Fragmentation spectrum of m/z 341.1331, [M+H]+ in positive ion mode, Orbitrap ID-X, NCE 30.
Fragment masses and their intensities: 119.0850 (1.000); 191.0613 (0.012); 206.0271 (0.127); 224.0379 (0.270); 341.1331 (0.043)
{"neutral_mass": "340.1245", "candidate_formulas": "C27H16 (+1.8 ppm), C13H19F3N2O5 (+3.6 ppm), C19H20N2O2S (+3.7 ppm), C14H26FO4PS (-4.5 ppm); 34 CHNOPSFCl formulas within 5 ppm", "formula": "C19H20N2O2S", "fragments": "206.0271 C10H8NO2S+", "rdbe": "11", "name": "N-[(2,5-DIMETHYLPHENYL)METHYL]-2,5-DIMETHYL-4-OXO-4H,5H-THIENO[3,2-C]PYRIDINE-3-CARBOXAMIDE", "smiles": "Cc1ccc(C)c(CNC(=O)c2c(C)sc3ccn(C)c(=O)c23)c1"}
